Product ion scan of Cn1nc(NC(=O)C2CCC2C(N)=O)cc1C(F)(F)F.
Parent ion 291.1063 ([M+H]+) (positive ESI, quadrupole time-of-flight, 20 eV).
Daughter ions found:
274.080 100
246.086 56
98.061 53
273.097 51
166.059 32
291.107 27
126.055 17
245.102 10
192.038 5
228.075 4
